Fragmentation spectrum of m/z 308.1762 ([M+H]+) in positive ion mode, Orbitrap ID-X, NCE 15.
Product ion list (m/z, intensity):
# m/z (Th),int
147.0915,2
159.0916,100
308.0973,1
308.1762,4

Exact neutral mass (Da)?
307.1685
Formula:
C19H21N3O
Precursor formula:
C19H22N3O+
Fragmentation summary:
159.0916 C10H11N2+
RDBE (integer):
11
Tentative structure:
c1ccc2c(c1)c(CNC(=O)c1cc(C)cc(C)c1)nn2CC
